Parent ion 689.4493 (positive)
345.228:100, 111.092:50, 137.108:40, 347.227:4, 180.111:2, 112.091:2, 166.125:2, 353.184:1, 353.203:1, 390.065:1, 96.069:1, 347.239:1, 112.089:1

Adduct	[2M+H]+
Neutral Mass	344.2212
Formula	C19H28N4O2
Rdbe	8
Groups	urea, benzene ring, pyrazole
Smiles	Cc1cccc(OCC(C)NC(=O)NC(C)c2c(C)nn(C)c2C)c1
Instrument	Bruker timsTOF Pro 2
Collision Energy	20/40/60 eV combined
Ccs	267.4
